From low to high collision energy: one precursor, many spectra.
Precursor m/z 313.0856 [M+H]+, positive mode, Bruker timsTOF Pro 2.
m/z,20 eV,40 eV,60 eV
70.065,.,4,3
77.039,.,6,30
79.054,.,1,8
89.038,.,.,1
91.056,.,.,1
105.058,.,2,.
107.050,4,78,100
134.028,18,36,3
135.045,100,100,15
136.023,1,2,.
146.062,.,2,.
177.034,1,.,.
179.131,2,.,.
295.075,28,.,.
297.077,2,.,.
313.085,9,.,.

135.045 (C8H7O2+) dominates at low energy and 107.050 (C7H7O+) at high energy.
Q: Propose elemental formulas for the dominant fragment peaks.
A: 295.075 C13H15N2O4S+, 135.045 C8H7O2+, 134.028 C4H8NO2S+, 107.050 C7H7O+, 77.039 C6H5+
Q: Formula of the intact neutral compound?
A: C13H16N2O5S
Q: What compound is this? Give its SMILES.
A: O=C(CN1CCCS1(=O)=O)NCc1ccc(C(=O)O)cc1
